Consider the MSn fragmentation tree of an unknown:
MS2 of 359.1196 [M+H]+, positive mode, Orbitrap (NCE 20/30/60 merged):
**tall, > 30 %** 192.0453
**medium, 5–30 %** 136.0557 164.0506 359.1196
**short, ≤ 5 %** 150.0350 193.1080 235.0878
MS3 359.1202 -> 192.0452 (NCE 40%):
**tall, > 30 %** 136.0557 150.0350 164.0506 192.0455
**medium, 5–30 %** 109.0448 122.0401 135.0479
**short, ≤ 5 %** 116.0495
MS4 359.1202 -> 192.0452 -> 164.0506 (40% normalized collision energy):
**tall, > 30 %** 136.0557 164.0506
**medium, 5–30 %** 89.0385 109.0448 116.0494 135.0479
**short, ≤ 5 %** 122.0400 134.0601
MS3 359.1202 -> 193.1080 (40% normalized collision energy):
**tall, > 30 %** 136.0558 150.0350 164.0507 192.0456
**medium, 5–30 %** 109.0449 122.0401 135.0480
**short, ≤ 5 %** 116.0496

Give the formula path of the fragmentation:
C19H17F2N2O3+ -(C9H10FNO)-> C10H7FNO2+ -(CO)-> C9H7FNO+
Question: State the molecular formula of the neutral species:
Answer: C19H16F2N2O3
Question: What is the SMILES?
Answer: c12c(F)cccc1OCCN(C(=O)c1cc3c(cc1F)NC(=O)CC3)C2
Question: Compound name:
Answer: 7-fluoro-6-(6-fluoro-2,3,4,5-tetrahydro-1,4-benzoxazepine-4-carbonyl)-1,2,3,4-tetrahydroquinolin-2-one
